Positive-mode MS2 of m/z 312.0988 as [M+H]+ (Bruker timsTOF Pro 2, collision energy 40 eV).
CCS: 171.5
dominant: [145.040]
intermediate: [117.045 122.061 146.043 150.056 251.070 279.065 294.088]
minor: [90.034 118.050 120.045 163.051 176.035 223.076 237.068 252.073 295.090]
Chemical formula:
C16H13N3O4
What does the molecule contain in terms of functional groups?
carboxylic acid; amide; methoxy; benzene ring; pyridine; imidazole
Which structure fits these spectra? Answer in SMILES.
COc1ccc(NC(=O)c2cn3ccccc3n2)c(C(=O)O)c1
